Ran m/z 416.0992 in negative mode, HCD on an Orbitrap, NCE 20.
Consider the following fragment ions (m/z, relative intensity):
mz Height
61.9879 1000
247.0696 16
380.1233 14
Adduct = [M+Cl]-
Neutral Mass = 381.1300
Candidate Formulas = C18H18F3N3O3 (-0.6 ppm), C13H27ClF3N3S2 (+2.9 ppm), C15H19F4N3O4 (-3.6 ppm); 61 CHNOPSFCl formulas within 5 ppm
Formula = C18H18F3N3O3
Smiles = Cc1ccc(NC(=O)N2CCN(C(=O)c3ccoc3C(F)(F)F)CC2)cc1
